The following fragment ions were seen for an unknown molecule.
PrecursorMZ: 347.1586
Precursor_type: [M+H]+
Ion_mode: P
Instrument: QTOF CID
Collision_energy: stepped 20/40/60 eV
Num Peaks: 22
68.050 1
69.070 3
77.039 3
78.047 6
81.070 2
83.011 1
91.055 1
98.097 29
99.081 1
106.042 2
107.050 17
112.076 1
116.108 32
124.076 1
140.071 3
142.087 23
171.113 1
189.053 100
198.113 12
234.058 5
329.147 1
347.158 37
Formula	C16H21F3N2O3
Smiles	CC(O)C1CCN(C(=O)NCc2ccc(OCC(F)(F)F)cc2)C1
